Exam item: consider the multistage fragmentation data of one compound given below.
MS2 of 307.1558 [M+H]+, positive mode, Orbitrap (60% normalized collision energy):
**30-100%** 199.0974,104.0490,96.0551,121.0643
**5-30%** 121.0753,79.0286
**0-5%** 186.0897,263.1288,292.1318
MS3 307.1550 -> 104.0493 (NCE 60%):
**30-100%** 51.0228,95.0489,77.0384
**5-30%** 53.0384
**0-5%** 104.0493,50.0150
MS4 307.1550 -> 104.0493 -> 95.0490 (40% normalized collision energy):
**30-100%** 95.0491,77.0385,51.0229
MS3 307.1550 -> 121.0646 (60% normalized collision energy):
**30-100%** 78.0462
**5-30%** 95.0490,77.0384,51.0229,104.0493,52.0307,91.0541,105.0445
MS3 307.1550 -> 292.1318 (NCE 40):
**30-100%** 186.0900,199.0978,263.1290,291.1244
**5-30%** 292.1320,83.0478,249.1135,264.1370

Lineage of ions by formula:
C18H19N4O+ -(C10H10N4)-> C8H9O+
C18H19N4O+ -(CH3)-> C17H16N4O+
formula: C18H18N4O
smiles: COc1ccc(Cc2c(N)nc(-c3ccccc3)nc2N)cc1
